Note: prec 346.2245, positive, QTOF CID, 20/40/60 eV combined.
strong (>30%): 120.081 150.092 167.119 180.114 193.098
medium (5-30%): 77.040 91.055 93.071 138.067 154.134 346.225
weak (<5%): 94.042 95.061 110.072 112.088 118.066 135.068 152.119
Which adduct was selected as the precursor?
[M+H]+
Composition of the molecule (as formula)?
C18H27N5O2
Main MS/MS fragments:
193.098 C10H13N2O2+; 180.114 C9H14N3O+; 167.119 C9H15N2O+; 150.092 C9H12NO+; 120.081 C8H10N+
Write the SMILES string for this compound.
COc1c(C)cnc(CNC(=O)Nc2c(C)nn(C(C)C)c2C)c1C
